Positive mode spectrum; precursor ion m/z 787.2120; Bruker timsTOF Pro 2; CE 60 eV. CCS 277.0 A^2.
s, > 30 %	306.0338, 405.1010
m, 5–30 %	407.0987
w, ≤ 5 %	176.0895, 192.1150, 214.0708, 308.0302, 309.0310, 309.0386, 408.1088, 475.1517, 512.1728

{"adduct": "[2M+Na]+", "formula": "C18H23ClN2O3S", "fragments": "405.1010 C18H23ClN2NaO3S+", "groups": "amide, alcohol, piperidine, pyrrolidine, thiophene, aryl chloride", "smiles": "C1CCCN1C(=O)C1(O)CCCN(C(=O)C2CC2c2ccc(Cl)s2)C1"}
